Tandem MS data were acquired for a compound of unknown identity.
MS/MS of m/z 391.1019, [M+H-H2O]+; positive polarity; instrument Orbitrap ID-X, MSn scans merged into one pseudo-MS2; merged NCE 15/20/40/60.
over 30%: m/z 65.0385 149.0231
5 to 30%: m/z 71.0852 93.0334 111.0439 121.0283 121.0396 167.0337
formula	C20H19ClF2N2O3
smiles	O=C(c1ccc(F)cc1)N1CCCN(C(=O)C(O)c2ccc(Cl)cc2F)CC1
